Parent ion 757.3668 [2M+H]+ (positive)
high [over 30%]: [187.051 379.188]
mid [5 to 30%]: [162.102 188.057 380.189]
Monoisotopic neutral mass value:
378.1804
Formula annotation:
C20H22N6O2
Which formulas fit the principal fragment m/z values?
379.188 C20H23N6O2+, 187.051 C10H7N2O2+, 162.102 C9H12N3+
Count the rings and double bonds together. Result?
13
Translate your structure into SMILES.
CN(C(=O)c1ccc(-n2cc[nH]c2=O)cc1)C1CCCN(c2cccnn2)C1
Instrument:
Bruker timsTOF Pro 2
Energy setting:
60 eV
CCS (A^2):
269.2
